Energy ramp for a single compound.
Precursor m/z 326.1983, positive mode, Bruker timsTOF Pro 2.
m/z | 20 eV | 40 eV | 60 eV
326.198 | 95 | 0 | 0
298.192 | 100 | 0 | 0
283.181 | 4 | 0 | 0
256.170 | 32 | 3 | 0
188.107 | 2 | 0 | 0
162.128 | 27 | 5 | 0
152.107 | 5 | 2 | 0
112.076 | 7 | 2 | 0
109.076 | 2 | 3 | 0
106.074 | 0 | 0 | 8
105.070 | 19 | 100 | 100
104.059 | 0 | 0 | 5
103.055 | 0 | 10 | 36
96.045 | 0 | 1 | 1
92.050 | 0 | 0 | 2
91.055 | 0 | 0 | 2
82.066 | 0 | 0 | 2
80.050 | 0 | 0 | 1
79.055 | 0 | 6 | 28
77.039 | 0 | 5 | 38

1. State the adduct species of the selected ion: [M+H]+
2. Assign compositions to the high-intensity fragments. 256.170 C17H22NO+; 162.128 C11H16N+; 105.070 C8H9+; 103.055 C8H7+; 79.055 C6H7+; 77.039 C6H5+
3. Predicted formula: C18H23N5O
4. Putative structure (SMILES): O=C(C1CCc2nnnn2CC1)N(CCc1ccccc1)C1CC1
